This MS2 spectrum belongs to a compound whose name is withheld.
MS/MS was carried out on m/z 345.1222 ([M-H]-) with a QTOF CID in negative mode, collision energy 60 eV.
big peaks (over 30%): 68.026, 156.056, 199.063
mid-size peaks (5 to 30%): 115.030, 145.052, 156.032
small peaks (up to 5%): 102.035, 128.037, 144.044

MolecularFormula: C17H14N8O. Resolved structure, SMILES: Cc1nc(-c2cccc(NC(=O)c3ccnc(-n4cncn4)c3)c2)n[nH]1.
